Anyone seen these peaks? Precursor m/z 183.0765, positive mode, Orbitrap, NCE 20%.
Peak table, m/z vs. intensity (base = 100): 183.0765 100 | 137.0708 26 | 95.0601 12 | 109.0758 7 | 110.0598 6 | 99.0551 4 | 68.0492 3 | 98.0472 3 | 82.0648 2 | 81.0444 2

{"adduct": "[M+H]+", "neutral_mass": "182.0691", "precursor_ion": "C8H11N2O3+", "formula": "C8H10N2O3", "smiles": "Cn1cc(OC2(C(=O)O)CC2)cn1"}
